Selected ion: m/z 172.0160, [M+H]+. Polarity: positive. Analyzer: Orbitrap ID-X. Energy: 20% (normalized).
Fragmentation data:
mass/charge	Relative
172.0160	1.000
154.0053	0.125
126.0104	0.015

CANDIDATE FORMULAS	C7H6ClNO2 (+0.1 ppm), C6H6NO3P (+1.1 ppm), C5H2FN3O3 (+4.1 ppm)
FORMULA	C7H6ClNO2
FRAGMENTS	154.0053 C7H5ClNO+
GROUPS	carboxylic acid; pyridine; aryl chloride
NAME	5-Chloro-4-methylnicotinic acid
SMILES	Cc1c(Cl)cncc1C(=O)O
